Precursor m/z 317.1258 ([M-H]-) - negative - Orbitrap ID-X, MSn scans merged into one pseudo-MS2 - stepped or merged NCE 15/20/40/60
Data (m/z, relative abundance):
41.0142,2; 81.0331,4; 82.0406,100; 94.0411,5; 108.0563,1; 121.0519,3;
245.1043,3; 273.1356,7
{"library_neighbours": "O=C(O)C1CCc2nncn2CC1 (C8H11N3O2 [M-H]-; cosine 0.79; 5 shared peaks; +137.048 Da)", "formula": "C15H18N4O4", "neutral_losses": "CO2 (carbon dioxide) to 273.1356", "smiles": "COc1cc(OC)cc(C(C(=O)O)N2CCn3ncnc3C2)c1"}
